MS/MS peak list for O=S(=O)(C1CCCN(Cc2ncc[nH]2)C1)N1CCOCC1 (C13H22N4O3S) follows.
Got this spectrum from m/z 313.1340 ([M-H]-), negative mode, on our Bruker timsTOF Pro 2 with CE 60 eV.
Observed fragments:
strong (>30%): 63.9629 64.9707 96.0569
medium (5-30%): 79.0297 80.0385 150.0224
weak (<5%): 67.0302 162.1066
CCS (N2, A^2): 166.5
